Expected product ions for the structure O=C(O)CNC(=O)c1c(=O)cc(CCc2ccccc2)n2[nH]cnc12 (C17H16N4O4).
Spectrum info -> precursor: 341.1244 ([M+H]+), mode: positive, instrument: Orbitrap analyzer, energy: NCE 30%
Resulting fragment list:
S [>30%]:
284.1041
M [5-30%]:
76.0392 91.0541 266.0935 295.1200 341.1255
W [<5%]:
238.0981
